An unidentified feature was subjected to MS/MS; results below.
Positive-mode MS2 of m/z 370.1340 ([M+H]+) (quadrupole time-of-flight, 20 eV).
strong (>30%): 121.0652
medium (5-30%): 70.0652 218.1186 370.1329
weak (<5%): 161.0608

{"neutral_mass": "369.1259", "fragments": "218.1186 C13H16NO2+, 121.0652 C8H9O+, 70.0652 C4H8N+", "formula": "C18H19N5O2S", "groups": "amide, methoxy, benzene ring, thiophene", "smiles": "c1csc(-c2nnn(CC(=O)N(Cc3ccc(OC)cc3)C3CC3)n2)c1"}
